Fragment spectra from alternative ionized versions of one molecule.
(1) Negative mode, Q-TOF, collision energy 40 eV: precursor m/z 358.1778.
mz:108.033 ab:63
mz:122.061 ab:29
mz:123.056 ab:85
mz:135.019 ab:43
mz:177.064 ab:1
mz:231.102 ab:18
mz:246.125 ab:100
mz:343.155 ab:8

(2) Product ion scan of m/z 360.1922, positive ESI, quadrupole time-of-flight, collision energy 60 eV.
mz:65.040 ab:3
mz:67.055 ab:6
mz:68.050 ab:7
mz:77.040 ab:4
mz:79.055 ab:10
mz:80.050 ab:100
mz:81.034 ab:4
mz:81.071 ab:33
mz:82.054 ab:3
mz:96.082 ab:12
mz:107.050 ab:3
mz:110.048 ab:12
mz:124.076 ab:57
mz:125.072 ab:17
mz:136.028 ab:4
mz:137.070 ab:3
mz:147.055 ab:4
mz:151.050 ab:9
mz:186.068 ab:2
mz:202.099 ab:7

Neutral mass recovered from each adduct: 359.1851 from 358.1778 as [M-H]-; 359.1849 from 360.1922 as [M+H]+.
FORMULA	C19H25N3O4
FRAGMENTS	from the [M+H]+ precursor, 125.072 C6H9N2O+, 124.076 C7H10NO+, 110.048 C5H6N2O+, 81.071 C6H9+, 80.050 C5H6N+
SMILES	COc1ccc(NC(=O)C2CC3CCC2N3C(=O)C2CCOCC2)cn1
